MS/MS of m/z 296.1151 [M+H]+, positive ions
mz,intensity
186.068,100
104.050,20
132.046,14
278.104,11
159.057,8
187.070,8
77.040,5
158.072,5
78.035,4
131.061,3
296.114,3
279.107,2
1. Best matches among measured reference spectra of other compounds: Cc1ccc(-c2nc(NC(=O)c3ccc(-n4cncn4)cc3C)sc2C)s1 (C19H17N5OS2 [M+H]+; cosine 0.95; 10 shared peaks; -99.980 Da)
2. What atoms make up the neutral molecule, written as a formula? C15H13N5O2
3. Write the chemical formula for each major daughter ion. 278.104 C15H12N5O+, 186.068 C10H8N3O+, 132.046 C8H6NO+, 104.050 C7H6N+, 77.040 C6H5+
4. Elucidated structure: Cc1cc(-n2cncn2)ccc1C(=O)Nc1cnccc1O
5. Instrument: Bruker timsTOF Pro 2
6. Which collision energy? stepped 20/40/60 eV
7. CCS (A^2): 175.6
